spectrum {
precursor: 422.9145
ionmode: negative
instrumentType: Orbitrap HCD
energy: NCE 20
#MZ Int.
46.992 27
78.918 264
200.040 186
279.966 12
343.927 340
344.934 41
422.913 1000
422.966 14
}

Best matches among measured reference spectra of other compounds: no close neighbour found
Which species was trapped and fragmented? [M-H]-
Best-fit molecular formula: C12H13BrN2O4S3
Molecular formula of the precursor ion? C12H12BrN2O4S3-
What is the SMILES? CN(c1cccc(NS(=O)(=O)c2ccc(Br)s2)c1)S(C)(=O)=O
